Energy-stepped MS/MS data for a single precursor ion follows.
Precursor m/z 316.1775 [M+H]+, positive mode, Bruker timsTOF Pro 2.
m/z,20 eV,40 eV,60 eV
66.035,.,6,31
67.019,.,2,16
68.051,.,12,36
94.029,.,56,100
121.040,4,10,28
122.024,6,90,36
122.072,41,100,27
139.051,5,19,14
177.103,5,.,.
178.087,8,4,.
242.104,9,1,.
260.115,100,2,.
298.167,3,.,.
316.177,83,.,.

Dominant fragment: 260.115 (C12H14N5O2+) at low energy, 94.029 (C5H4NO+) at high energy.
FRAGMENTS: 260.115 C12H14N5O2+; 139.051 C6H7N2O2+; 122.072 C6H8N3+; 122.024 C6H4NO2+; 121.040 C6H5N2O+; 94.029 C5H4NO+; 68.051 C4H6N+; 66.035 C4H4N+
FORMULA: C16H21N5O2
SMILES: CCC(C)Oc1cc(C(=O)NCc2nc(C3CC3)n[nH]2)ccn1
